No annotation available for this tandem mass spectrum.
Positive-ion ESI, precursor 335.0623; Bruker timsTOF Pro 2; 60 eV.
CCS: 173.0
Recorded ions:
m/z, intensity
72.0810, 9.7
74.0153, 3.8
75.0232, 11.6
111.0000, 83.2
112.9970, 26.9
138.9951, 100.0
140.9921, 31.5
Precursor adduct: [M+H]+. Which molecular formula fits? C16H15ClN2O2S. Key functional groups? amide, benzene ring, pyrrolidine, thiophene, aryl chloride. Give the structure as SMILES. O=C(Nc1sccc1C(=O)N1CCCC1)c1ccccc1Cl.
